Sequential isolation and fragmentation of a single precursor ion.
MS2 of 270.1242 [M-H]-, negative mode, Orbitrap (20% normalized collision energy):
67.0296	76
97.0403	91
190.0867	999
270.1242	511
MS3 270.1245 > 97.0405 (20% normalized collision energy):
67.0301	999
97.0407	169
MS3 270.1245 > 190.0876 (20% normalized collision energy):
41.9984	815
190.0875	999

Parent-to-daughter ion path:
C15H16N3O2- -(C4H4N2)-> C11H12NO2-
1. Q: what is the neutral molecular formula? C15H17N3O2
2. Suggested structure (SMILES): CC1(C)COc2ccc(C(=O)NCc3ccn[nH]3)cc21
